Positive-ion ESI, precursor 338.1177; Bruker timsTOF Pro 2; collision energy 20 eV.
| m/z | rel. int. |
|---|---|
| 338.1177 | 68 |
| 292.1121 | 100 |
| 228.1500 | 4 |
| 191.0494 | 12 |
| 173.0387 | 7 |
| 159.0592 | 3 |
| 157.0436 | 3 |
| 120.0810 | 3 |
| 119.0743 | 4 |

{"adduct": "[M+H]+", "candidate_formulas": "C8H16F5N7S (-1.1 ppm), C18H18F3NS (-2.3 ppm), C15H19N3O4S (+2.4 ppm), C13H24NO5PS (-2.5 ppm), C8H22ClFN5O4P (+6.6 ppm); 70 CHNOPSFCl formulas within 10 ppm", "formula": "C15H19N3O4S", "precursor_ion": "C15H20N3O4S+", "diagnostic_ions": "120.0810 = phenylalanine immonium", "smiles": "CCn1cc(S(=O)(=O)NC(Cc2ccccc2)C(=O)O)nc1C"}
